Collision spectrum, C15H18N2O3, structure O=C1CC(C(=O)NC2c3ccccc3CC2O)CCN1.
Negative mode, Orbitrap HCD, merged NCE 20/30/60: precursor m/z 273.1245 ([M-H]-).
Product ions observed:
MZ 41.998 INT 399 <CNO->;
MZ 44.014 INT 26 <CH2NO->;
MZ 44.998 INT 26;
MZ 96.009 INT 21 <C4H2NO2->;
MZ 96.045 INT 29 <C5H6NO->;
MZ 118.066 INT 240 <C8H8N->;
MZ 124.040 INT 51 <C6H6NO2->;
MZ 126.056 INT 279 <C6H8NO2->;
MZ 130.066 INT 39 <C9H8N->;
MZ 141.067 INT 202 <C6H9N2O2->;
MZ 146.061 INT 72 <C9H8NO->;
MZ 148.077 INT 100 <C9H10NO->;
MZ 228.103 INT 53 <C14H14NO2->;
MZ 245.129 INT 153 <C14H17N2O2->;
MZ 255.114 INT 394 <C15H15N2O2->;
MZ 273.125 INT 999 <C15H17N2O3->
